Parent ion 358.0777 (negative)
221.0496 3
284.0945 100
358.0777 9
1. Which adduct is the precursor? [M-H]-
2. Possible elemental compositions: C16H14FN5O2S (-0.7 ppm), C14H17NO10 (-0.7 ppm), C9H17F4NO9 (+2.9 ppm), C13H15F2N5O3S (-3.9 ppm); 53 CHNOPSFCl formulas within 5 ppm
3. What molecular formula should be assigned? C16H14FN5O2S
4. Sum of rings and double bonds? 12
5. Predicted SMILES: Cc1nc2nc(SCC(=O)Nc3ccc(F)cc3)[nH]c(=O)c2nc1C
6. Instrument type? Orbitrap ID-X
7. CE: NCE 20%
